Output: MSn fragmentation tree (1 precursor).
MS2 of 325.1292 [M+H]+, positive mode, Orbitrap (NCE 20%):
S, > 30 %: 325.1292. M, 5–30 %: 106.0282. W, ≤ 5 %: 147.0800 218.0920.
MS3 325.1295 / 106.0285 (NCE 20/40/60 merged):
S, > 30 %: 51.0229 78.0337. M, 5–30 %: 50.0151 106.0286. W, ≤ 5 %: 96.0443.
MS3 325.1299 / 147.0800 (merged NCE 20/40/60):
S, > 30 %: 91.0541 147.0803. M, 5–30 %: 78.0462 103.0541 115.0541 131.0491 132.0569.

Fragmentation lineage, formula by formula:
C17H17N4O3+, minus C11H13N3O2 gives C6H4NO+
{"formula": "C17H16N4O3", "smiles": "O=C(c1cccnc1)N1CCC(c2nnc(-c3ccco3)o2)CC1"}
